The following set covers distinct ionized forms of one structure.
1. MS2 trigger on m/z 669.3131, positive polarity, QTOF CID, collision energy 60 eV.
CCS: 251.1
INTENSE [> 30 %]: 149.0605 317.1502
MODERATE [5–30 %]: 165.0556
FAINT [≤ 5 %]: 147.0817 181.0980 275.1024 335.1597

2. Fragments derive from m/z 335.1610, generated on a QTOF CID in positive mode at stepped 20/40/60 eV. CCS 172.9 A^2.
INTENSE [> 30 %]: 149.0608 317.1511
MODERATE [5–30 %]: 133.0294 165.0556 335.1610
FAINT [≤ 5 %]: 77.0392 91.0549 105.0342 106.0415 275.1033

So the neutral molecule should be 334.1529 from 669.3131 as [2M+H]+; 334.1537 from 335.1610 as [M+H]+.
Give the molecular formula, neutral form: C17H22N2O5. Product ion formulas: from the [M+H]+ precursor, 317.1511 C17H21N2O4+; 165.0556 C9H9O3+; 149.0608 C9H9O2+; 133.0294 C8H5O2+; 105.0342 C7H5O+. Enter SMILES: COc1ccc(CNC(=O)C2CC(=O)N(C(C)C)C2)cc1C(=O)O.
